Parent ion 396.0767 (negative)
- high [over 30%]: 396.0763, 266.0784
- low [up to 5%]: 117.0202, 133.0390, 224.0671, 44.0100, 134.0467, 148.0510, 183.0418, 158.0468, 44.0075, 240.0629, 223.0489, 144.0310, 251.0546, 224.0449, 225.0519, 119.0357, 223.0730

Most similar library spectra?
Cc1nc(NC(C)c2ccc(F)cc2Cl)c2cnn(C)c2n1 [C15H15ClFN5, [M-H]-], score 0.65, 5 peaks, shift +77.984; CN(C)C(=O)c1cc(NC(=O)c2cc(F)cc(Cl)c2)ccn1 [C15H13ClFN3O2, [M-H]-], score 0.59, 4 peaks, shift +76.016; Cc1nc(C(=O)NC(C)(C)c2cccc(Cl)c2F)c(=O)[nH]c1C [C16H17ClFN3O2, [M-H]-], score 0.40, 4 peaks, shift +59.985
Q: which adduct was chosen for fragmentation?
[M-H]-
Which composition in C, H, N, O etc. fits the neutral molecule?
C18H13ClFN7O
What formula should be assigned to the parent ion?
C18H12ClFN7O-
Fragment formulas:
266.0784 C12H8N7O-; 117.0202 C5HN4-
Lost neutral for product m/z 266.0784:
C6H4ClF
What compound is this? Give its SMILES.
Cc1nn(-c2ncnc3nc[nH]c23)c2c1C(c1ccc(F)cc1Cl)CC(=O)N2
Which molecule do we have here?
TM-N1324
Instrument:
Orbitrap ID-X
CE:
stepped or merged NCE 20/45/60
